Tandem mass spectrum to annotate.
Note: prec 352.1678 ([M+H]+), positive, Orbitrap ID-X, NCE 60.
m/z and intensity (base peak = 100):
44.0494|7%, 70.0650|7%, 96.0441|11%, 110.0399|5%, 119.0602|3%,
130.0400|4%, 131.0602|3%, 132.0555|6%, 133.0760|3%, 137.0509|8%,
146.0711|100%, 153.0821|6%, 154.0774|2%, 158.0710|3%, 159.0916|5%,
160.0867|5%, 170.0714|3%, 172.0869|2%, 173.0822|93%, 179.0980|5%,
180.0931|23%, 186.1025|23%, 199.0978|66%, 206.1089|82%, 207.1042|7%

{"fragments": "206.1089 C11H13FN3+, 173.0822 C9H9N4+, 146.0711 C8H8N3+", "formula": "C18H18FN7", "groups": "pyridine, piperazine, pyrimidine, aryl fluoride", "smiles": "Fc1c(C2CC2)ncnc1N1CCN(c2ncnc3cnccc23)CC1"}
